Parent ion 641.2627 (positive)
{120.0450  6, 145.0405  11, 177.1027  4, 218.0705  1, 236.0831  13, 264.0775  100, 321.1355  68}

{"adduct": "[2M+H]+", "formula": "C18H16N4O2", "precursor_ion": "C36H33N8O4+", "fragments": "321.1355 C18H17N4O2+; 264.0775 C15H10N3O2+; 236.0831 C14H10N3O+; 145.0405 C8H5N2O+; 120.0450 C7H6NO+", "smiles": "O=C(NC1CC1)c1cccc(NC(=O)c2n[nH]c3ccccc23)c1", "instrument": "Bruker timsTOF Pro 2", "collision_energy": "stepped 20/40/60 eV", "ccs": "247.8"}
